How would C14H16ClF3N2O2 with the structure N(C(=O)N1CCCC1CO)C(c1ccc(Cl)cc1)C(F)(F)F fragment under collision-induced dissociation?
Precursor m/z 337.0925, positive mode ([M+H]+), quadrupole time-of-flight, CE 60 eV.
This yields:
82.066, 4 / 84.082, 40 / 102.092, 12 / 143.007, 100 / 193.004, 19
